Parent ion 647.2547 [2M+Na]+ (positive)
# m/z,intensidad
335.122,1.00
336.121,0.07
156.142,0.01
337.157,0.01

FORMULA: C15H16N6O2
INSTRUMENT: Bruker timsTOF Pro 2
COLLISION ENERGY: 20/40/60 eV combined
CCS: 253.7
